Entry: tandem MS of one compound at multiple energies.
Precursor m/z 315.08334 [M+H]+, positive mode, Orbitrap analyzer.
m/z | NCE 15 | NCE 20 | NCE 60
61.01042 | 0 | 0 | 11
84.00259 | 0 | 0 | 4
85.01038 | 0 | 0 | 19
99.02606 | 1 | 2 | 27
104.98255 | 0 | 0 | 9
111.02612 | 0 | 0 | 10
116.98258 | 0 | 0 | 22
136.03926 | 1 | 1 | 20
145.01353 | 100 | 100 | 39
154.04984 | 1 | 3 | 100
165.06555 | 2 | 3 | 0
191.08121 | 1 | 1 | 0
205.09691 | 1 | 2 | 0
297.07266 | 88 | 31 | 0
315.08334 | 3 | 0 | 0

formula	C13H18N2O3S2
smiles	Cn1cccc(C(=O)NCC2(O)CSCCSC2)c1=O
